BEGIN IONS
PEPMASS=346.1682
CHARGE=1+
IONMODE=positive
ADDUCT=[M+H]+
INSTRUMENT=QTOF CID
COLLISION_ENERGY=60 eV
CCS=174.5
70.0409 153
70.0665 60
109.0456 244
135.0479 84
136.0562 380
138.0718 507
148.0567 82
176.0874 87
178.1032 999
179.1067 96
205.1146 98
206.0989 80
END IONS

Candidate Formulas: C17H20FN5O2 (+2.4 ppm), C14H24ClF4N3 (+4.2 ppm), C11H22F3N5O4 (-4.2 ppm), C14H24FN5O2S (-7.4 ppm), C15H19F4N5 (+9.5 ppm); 49 CHNOPSFCl formulas within 10 ppm
Formula: C17H20FN5O2
Fragments: 178.1032 C11H13FN+, 138.0718 C8H9FN+, 136.0562 C8H7FN+
Diagnostic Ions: 109.0456 = fluorobenzyl
Smiles: Cc1cc(F)ccc1N1CCCC(NC(=O)CCn2cncn2)C1=O
